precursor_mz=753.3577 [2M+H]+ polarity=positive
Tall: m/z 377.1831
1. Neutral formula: C18H24N4O5
2. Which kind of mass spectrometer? Bruker timsTOF Pro 2
3. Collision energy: 20 eV
4. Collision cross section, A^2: 266.1
